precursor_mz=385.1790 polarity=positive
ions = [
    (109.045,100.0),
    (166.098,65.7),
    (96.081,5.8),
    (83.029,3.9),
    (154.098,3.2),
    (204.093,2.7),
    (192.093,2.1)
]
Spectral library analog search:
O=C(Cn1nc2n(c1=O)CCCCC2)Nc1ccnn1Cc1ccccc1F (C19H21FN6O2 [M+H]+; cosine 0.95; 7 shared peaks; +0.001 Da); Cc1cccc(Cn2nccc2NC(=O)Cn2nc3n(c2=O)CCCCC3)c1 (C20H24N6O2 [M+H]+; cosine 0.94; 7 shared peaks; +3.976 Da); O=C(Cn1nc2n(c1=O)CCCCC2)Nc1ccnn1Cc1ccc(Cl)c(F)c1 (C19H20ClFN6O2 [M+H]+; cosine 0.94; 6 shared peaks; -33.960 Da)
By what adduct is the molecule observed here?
[M+H]+
Q: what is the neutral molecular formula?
C19H21FN6O2
Any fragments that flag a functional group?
109.045 = fluorobenzyl
Write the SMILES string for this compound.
O=C(Cn1nc2n(c1=O)CCCCC2)Nc1ccnn1Cc1ccc(F)cc1
Which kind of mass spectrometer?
Bruker timsTOF Pro 2
Collision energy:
40 eV
CCS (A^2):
194.9
